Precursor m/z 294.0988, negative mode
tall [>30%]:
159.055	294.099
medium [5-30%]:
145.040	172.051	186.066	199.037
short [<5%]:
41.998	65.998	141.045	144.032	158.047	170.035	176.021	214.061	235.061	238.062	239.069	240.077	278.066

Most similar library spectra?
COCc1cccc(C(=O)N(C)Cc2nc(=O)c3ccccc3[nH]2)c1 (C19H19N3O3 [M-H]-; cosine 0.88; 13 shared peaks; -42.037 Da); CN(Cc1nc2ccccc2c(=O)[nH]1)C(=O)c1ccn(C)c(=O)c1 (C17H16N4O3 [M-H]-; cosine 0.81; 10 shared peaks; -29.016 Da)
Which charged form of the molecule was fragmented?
[M-H]-
State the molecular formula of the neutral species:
C15H13N5O2
Characteristic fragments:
41.998 = cyanate
Top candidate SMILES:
CN(Cc1nc(=O)c2ccccc2[nH]1)C(=O)c1cnccn1
Identity:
N-methyl-N-[(4-oxo-3,4-dihydroquinazolin-2-yl)methyl]pyrazine-2-carboxamide
Which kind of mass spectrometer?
Orbitrap ID-X
Collision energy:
NCE 20/45/60 merged
